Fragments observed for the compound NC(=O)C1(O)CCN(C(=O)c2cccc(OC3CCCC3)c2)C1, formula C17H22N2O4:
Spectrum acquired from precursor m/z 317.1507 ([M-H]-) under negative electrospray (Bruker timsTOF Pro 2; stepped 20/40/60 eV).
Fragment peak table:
[91.029,58]
[92.027,144]
[147.032,63]
[149.060,82]
[161.097,96]
[186.056,39]
[204.066,74]
[213.066,45]
[217.123,62]
[218.118,98]
[231.076,57]
[244.098,44]
[272.129,981]
[281.130,122]
[299.140,74]
[317.151,999]
Collision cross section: 176.3
